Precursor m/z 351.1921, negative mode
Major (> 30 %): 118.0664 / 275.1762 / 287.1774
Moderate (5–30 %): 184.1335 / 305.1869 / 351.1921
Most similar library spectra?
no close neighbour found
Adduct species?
[M+HCOO]-
Formula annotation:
C17H26N2O3
Precursor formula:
C18H27N2O5-
Structural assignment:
CC1(C)CC(NC(=O)NC(CO)c2ccccc2)C(C)(C)O1
MS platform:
Bruker timsTOF Pro 2
Collision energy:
20 eV
CCS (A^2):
190.3
